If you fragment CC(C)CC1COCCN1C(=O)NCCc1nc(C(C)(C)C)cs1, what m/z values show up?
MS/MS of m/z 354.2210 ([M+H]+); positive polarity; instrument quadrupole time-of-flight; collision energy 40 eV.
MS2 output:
intense (> 30 %): 211.0905 [C10H15N2OS+] / 168.0846 [C9H14NS+]
moderate (5–30 %): 213.0875 / 170.0808 / 153.0610 [C8H11NS+] / 144.1384 [C8H18NO+] / 114.0554 [C5H8NO2+] / 88.0394 [C3H6NO2+] / 83.0854 [C6H11+]
faint (≤ 5 %): 155.0762 [C8H13NS+]
Collision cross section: 189.0
